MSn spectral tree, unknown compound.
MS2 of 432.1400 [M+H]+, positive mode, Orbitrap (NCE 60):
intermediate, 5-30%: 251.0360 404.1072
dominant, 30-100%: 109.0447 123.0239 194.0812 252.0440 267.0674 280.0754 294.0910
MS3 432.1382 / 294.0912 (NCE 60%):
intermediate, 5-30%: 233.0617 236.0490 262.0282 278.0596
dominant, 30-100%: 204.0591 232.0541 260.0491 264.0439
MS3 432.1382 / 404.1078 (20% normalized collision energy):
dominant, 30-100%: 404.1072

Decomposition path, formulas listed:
C21H23FN3O4S+, minus C2H4 gives C19H19FN3O4S+
Provide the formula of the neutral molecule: C21H22FN3O4S
Structure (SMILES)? CCn1c(SCC(=O)c2ccc(F)cc2)nnc1-c1cc(OC)c(OC)c(OC)c1
